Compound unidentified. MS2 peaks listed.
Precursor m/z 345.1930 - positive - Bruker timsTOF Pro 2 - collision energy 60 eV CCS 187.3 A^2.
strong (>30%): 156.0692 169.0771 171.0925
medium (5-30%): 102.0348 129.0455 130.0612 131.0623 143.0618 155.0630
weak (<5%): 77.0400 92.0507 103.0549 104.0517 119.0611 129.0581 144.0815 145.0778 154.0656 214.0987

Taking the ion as [M+H]+, the neutral mass is 345.1930 - 1.0073 = 344.1857 Da.
42 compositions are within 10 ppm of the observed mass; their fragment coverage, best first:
C18H24N4O3 +2.6 ppm, 89%
C16H21FN8 -4.6 ppm, 85%
C23H24N2O -9.1 ppm, 84%
C13H22F2N8O -8.0 ppm, 77%
C9H26FN8O3P +2.2 ppm, 66%
Given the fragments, C18H24N4O3 is the most plausible formula (+2.6 ppm; RDBE 9).
Sub-formulas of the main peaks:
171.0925 C11H11N2+, loss of C7H14N2O3
169.0771 C11H9N2+, loss of C7H16N2O3
156.0692 C10H8N2+, loss of C8H17N2O3
143.0618 C9H7N2+, loss of C9H18N2O3
131.0623 C8H7N2+, loss of C10H18N2O3
129.0455 C8H5N2+, loss of C10H20N2O3
102.0348 C7H4N+, loss of C11H21N3O3
These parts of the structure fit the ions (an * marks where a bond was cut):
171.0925 *Cc1nc2ccccc2n1C1CC1
169.0771 *Cc1nc2ccccc2n1C1CC1
156.0692 *c1nc2ccccc2n1C1CC1
131.0623 *Cc1nc2ccccc2n1*
Identified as O=C(NCc1nc2ccccc2n1C1CC1)NCC1(O)CCOCC1 (molecular formula C18H24N4O3).
